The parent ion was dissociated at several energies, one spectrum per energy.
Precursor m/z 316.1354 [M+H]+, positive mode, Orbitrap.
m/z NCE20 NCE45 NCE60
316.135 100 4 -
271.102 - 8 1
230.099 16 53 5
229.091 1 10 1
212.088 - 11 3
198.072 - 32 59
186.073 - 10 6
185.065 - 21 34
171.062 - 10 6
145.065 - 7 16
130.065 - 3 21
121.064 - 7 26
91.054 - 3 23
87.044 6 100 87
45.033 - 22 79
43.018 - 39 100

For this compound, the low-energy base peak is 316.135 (C15H20F2NO4+) and the high-energy base peak is 43.018 (C2H3O+).
Fragments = 230.099 C11H14F2NO2+, 212.088 C11H12F2NO+, 198.072 C10H10F2NO+, 186.073 C9H10F2NO+, 185.065 C9H9F2NO+, 171.062 C9H9F2O+, 145.065 C10H9O+, 130.065 C9H8N+
Formula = C15H19F2NO4
Smiles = C1C(c2ccc(OC(F)F)cc2)OCCN1CCCC(=O)O
